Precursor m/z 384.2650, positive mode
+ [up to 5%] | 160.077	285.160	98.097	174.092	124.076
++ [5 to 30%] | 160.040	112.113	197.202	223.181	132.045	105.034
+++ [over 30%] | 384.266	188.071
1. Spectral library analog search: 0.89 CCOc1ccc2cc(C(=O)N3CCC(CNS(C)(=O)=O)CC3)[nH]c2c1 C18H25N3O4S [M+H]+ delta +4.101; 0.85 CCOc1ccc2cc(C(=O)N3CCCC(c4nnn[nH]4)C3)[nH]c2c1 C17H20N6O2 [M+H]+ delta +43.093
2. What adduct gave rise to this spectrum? [M+H]+
3. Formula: C23H33N3O2
4. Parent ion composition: C23H34N3O2+
5. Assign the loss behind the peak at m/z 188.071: C12H24N2
6. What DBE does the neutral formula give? 9
7. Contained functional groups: amide, tertiary amine, benzene ring, indole, piperidine
8. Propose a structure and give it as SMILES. [nH]1c(C(=O)N2CCCC(CN3CCCCCC3)C2)cc2ccc(OCC)cc12
9. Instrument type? Bruker timsTOF Pro 2
10. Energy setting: 20/40/60 eV combined
11. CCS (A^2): 200.7
